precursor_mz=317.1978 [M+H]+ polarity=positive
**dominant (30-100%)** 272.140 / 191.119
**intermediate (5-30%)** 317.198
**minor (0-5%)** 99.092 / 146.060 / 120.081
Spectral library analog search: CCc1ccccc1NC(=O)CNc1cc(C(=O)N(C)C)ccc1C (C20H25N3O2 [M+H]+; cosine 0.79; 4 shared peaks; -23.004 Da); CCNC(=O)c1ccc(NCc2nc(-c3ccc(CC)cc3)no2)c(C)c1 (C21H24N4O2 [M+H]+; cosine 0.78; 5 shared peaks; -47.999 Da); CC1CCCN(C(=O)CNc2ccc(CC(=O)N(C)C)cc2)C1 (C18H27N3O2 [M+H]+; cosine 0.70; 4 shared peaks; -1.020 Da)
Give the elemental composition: C17H24N4O2
Which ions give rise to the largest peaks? 272.140 C15H18N3O2+, 191.119 C11H15N2O+
Ring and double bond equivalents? 8
Which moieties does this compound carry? amide; aniline nitrogen; benzene ring
Give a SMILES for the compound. c1(C)ccc(C(=O)NCC)cc1NCc1nc(CCCC)no1
Instrument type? Bruker timsTOF Pro 2
Which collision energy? 20 eV
Collision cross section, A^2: 175.3
